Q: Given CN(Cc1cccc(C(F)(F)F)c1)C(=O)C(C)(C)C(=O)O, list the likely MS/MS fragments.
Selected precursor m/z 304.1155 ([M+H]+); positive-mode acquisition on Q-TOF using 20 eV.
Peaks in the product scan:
x=159.0424 y=1.00 = C8H6F3+
x=286.1055 y=0.18 = C14H15F3NO2+
x=128.0718 y=0.08 = C6H10NO2+
x=304.1160 y=0.08 = C14H17F3NO3+
x=258.1111 y=0.06 = C13H15F3NO+
x=230.1162 y=0.06 = C12H15F3N+
x=100.0767 y=0.06 = C5H10NO+
x=187.0738 y=0.04
x=190.0847 y=0.03 = C9H11F3N+
x=188.0696 y=0.03
x=216.0641 y=0.02 = C10H9F3NO+
x=87.0451 y=0.02 = C4H7O2+
